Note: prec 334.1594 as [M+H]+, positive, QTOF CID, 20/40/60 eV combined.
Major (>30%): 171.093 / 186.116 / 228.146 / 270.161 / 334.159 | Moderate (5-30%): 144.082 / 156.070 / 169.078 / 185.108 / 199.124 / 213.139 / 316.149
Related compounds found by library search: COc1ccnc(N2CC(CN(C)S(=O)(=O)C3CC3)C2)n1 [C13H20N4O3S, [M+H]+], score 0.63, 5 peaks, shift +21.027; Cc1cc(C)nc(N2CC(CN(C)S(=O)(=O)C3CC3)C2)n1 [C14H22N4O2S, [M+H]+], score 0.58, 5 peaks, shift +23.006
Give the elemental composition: C17H23N3O2S
Which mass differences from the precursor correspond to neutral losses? H2O (water) to 316.149
Name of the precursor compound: 4-(dimethylamino)-N-(1-methanesulfinylpropan-2-yl)-N-methylquinoline-2-carboxamide
Inferred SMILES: CC(CS(C)=O)N(C)C(=O)c1cc(N(C)C)c2ccccc2n1
